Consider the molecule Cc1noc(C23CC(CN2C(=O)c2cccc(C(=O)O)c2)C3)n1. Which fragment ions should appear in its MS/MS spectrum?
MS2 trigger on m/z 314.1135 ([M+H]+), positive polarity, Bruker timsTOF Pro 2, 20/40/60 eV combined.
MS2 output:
<productMz>65.039 93.034 121.029 149.024 149.072 296.103 314.114</productMz>
<ab>6.7 5.2 27.9 100.0 6.2 5.4 17.4</ab>
<annotation>"C5H5+" "C6H5O+" "C7H5O2+" "C8H5O3+" "C8H9N2O+" "C16H14N3O3+" "C16H16N3O4+"</annotation>
CCS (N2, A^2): 172.9
